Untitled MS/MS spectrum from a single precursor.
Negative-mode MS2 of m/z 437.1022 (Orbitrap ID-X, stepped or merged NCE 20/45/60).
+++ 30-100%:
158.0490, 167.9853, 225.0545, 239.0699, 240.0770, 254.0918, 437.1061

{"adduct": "[M-H]-", "formula": "C22H19ClN4O4", "smiles": "COc1ccc(-c2cc3c(=O)n(CC(=O)Nc4cc(Cl)ccc4OC)ccn3n2)cc1"}
